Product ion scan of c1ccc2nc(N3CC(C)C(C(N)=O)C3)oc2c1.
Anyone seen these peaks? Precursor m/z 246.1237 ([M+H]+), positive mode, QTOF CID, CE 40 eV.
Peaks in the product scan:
229.0977  0.389 = C13H13N2O2+
211.0873  1.000 = C13H11N2O+
201.1028  0.265 = C12H13N2O+
196.0640  0.058 = C12H8N2O+
185.0742  0.061
184.0763  0.260 = C12H10NO+
183.0924  0.083 = C12H11N2+
173.0722  0.054 = C10H9N2O+
170.0609  0.103 = C11H8NO+
161.0351  0.086
159.0578  0.118 = C9H7N2O+
158.0609  0.053 = C10H8NO+
147.0557  0.280 = C8H7N2O+
145.0405  0.053 = C8H5N2O+
135.0564  0.187 = C7H7N2O+
120.0452  0.072 = C7H6NO+
CCS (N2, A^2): 154.6
